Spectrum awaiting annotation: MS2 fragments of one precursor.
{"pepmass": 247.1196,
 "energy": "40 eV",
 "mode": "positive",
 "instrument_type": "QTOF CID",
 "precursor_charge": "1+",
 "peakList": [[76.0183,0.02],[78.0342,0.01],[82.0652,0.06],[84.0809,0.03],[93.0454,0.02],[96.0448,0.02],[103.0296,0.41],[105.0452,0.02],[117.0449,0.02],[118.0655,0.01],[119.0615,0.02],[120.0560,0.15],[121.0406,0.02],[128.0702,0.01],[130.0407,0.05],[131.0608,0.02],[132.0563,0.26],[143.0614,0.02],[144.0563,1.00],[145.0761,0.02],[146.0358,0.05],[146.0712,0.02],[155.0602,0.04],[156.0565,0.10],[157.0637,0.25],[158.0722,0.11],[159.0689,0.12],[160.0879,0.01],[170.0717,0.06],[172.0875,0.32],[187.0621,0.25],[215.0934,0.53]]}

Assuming [M+H]+, subtracting the adduct gives 247.1196 - 1.0073 = 246.1123 Da for the neutral.
For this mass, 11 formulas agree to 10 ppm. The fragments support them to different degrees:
C12H14N4O2 +2.6 ppm, 100%
C10H19N2O3P -4.1 ppm, 84%
C11H19ClN2O2 -4.8 ppm, 77%
Formula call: C12H14N4O2 | +2.6 ppm | RDBE 8
Candidate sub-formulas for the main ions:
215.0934 C11H11N4O+, loss of methanol (CH4O)
187.0621 C9H7N4O+, loss of C3H8O
172.0875 C10H10N3+, loss of C2H5NO2
144.0563 C8H6N3+, loss of C4H9NO2
132.0563 C7H6N3+, loss of C5H9NO2
120.0560 C6H6N3+, loss of C6H9NO2
103.0296 C6H3N2+, loss of C6H12N2O2
Fragment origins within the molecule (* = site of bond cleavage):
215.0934 *C(=O)N1CCC(Nc2ccc(C#N)cn2)C1
172.0875 *CCC(C*)Nc1ccc(C#N)cn1
132.0563 *C(*)Nc1ccc(C#N)cn1
120.0560 *Nc1ccc(C#N)cn1
We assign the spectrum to methyl 3-[(5-cyanopyridin-2-yl)amino]pyrrolidine-1-carboxylate, formula C12H14N4O2, SMILES COC(=O)N1CCC(Nc2ccc(C#N)cn2)C1.
